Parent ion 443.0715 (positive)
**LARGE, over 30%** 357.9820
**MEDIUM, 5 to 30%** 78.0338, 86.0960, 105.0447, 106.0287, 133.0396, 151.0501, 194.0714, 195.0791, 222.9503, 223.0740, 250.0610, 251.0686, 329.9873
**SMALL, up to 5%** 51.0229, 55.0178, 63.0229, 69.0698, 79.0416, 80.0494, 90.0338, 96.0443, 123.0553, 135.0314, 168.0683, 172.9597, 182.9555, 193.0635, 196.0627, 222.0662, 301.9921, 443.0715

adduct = [M+H]+
formula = C20H19BrN4O3
fragments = 357.9820 C15H9BrN3O3+, 133.0396 C7H5N2O+, 106.0287 C6H4NO+, 105.0447 C6H5N2+, 78.0338 C5H4N+
rdbe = 13
groups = amide, benzene ring, pyridine, aryl bromide
smiles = O=C(Cn1cc(-c2nc(-c3cccc(Br)c3)no2)ccc1=O)NC1CCCC1
instrument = Orbitrap ID-X
collision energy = merged NCE 15/20/60
